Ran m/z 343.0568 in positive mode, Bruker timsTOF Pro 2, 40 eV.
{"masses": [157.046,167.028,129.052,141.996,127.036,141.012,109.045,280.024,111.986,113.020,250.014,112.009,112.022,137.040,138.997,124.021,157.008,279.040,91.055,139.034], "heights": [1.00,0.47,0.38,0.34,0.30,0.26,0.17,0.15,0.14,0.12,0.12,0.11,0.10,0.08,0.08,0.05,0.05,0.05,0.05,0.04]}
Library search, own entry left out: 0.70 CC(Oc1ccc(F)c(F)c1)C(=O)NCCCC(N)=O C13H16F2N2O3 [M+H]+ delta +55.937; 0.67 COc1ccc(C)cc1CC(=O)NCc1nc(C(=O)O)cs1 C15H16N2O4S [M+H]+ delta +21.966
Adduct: [M+H]+
Assigned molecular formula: C14H12F2N2O4S
Characteristic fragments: 109.045 = fluorobenzyl
Please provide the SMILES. CC(Oc1ccc(F)c(F)c1)C(=O)NCc1nc(C(=O)O)cs1
